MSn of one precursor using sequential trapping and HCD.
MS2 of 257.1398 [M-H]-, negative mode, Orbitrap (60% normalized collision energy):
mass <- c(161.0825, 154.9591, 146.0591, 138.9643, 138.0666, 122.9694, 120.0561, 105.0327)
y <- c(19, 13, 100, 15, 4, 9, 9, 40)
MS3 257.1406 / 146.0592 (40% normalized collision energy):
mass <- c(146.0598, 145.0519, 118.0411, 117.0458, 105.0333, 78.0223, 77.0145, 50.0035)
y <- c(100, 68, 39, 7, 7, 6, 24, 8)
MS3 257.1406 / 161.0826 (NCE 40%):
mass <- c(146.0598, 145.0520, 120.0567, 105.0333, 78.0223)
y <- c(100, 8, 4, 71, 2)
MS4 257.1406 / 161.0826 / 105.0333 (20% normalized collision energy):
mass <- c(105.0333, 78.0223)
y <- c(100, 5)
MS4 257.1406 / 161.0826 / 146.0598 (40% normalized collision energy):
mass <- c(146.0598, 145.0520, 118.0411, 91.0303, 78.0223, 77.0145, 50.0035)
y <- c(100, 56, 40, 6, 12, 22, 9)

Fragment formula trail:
C14H17N4O-, minus C7H11O gives C7H6N4-
C14H17N4O-, minus C6H8O gives C8H9N4-, minus CH3 gives C7H6N4-
- What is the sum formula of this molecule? C14H18N4O
- Structure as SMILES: Cc1nn(C)c2ncc(NC(=O)C3CC3(C)C)cc12
